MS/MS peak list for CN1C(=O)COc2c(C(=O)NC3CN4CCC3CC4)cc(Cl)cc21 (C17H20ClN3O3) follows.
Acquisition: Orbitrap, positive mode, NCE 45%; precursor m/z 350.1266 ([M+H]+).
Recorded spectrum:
(350.1258 270); (241.0373 23); (224.0107 653); (128.1068 50); (110.0963 999); (108.0806 41); (96.0807 26); (95.0728 29); (93.0697 56); (82.0649 260); (81.0697 199); (79.0540 39); (69.0571 26); (68.0493 78); (67.0541 21); (56.0494 95); (55.0541 65); (42.0338 28)
